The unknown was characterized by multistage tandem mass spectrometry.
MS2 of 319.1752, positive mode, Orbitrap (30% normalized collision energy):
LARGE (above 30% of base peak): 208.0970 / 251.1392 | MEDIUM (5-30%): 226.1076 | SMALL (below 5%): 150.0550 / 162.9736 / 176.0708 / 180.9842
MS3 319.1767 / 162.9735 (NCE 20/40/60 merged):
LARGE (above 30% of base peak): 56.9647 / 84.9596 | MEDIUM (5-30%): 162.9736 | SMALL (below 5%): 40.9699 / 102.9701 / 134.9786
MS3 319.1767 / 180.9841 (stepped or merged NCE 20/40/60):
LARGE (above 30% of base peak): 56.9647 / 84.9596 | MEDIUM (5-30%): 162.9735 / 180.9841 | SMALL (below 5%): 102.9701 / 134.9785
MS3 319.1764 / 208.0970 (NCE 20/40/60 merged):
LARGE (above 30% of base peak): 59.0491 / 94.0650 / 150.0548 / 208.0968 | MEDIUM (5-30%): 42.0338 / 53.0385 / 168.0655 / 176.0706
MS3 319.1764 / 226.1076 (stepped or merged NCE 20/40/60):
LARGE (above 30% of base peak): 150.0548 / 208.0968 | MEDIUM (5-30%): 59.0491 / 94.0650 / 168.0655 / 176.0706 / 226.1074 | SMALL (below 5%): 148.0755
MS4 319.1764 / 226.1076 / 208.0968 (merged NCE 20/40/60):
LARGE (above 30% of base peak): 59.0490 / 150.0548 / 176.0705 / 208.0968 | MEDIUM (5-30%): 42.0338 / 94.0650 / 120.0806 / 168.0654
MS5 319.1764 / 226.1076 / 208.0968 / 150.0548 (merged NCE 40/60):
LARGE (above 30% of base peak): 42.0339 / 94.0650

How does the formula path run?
C16H23N4O3+, minus C5H9N3 gives C11H14NO3+
Adduct	[M+H]+
Formula	C16H22N4O3
Smiles	COCCn1c(C)cc(C)c(C(=O)NCCn2cccn2)c1=O
